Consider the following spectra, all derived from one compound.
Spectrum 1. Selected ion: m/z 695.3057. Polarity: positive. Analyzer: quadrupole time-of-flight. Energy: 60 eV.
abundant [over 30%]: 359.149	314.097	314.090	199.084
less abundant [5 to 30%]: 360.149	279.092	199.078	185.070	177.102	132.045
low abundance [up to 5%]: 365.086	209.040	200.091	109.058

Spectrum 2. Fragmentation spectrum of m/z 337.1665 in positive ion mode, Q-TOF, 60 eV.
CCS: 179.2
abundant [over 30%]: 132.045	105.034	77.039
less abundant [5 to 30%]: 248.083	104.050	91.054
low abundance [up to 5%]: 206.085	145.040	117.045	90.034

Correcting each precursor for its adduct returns 336.1582 from 695.3057 as [2M+Na]+, 336.1592 from 337.1665 as [M+H]+.
Question: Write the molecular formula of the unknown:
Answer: C19H20N4O2
Question: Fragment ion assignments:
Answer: from the [M+H]+ precursor, 132.045 C8H6NO+, 105.034 C7H5O+, 104.050 C7H6N+, 91.054 C7H7+, 77.039 C6H5+
Question: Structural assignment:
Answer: c1cc(C)cc(-c2noc(CNc3ccccc3C(=O)N(C)C)n2)c1
